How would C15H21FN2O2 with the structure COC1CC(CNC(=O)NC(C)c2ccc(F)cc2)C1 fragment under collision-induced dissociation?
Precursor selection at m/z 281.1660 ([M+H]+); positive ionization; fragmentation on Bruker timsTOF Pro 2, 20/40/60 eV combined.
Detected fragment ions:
67.054  0.25
77.038  0.24
84.081  0.67
103.055  0.70
116.107  0.52
123.061  1.00
127.087  0.24
142.086  0.22
CCS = 162.7
